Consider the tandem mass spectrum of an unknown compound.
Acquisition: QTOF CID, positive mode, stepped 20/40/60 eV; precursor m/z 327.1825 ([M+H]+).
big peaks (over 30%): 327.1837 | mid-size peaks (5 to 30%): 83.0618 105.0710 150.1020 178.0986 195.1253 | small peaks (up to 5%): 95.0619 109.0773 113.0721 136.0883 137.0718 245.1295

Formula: C18H22N4O2
Smiles: Cc1ccccc1CC(=O)NC1CCC(=O)NC1c1cncn1C
